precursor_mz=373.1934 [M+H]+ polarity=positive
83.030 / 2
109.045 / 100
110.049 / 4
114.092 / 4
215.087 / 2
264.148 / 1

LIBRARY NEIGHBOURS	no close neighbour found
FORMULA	C21H25FN2O3
PRECURSOR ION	C21H26FN2O3+
DIAGNOSTIC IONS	109.045 = fluorobenzyl
RDBE	10
SMILES	CCN1CCOC(C(=O)NCc2ccc(OCc3cccc(F)c3)cc2)C1
INSTRUMENT	Bruker timsTOF Pro 2
COLLISION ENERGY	40 eV
CCS	184.4
